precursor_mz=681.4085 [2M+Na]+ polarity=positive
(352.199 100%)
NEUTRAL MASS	329.2103
FORMULA	C19H27N3O2
FRAGMENTS	352.199 C19H27N3NaO2+
INSTRUMENT	Bruker timsTOF Pro 2
COLLISION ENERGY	40 eV
CCS	256.7
